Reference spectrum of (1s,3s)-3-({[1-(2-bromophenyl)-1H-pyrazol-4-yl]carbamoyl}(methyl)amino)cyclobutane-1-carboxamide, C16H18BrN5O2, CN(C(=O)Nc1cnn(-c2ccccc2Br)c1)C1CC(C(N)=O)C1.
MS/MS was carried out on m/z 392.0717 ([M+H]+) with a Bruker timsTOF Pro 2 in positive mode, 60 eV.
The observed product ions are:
> 263.977	391
> 208.972	299
> 185.059	1000
> 181.960	589
> 157.064	670
> 156.056	618
> 154.950	253
> 130.053	958
> 130.029	234
> 112.076	550
> 103.042	275
> 84.082	437
CCS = 185.6
